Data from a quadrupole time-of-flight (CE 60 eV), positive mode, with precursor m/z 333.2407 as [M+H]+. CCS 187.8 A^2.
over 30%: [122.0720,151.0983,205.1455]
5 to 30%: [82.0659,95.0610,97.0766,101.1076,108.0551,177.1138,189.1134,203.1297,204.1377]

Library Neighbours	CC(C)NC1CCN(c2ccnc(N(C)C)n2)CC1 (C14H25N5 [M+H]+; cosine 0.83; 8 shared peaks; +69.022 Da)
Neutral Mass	332.2325
Formula	C17H28N6O
Fragments	205.1455 C11H17N4+, 189.1134 C10H13N4+, 177.1138 C9H13N4+, 151.0983 C7H11N4+, 122.0720 C6H8N3+
Smiles	CN1CCN(C(=O)C2CCN(c3ccnc(N(C)C)n3)CC2)CC1
